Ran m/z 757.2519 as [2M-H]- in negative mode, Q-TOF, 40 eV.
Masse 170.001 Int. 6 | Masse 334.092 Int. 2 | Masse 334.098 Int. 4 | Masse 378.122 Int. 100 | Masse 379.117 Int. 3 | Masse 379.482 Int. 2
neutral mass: 379.1299
formula: C18H22ClN3O4
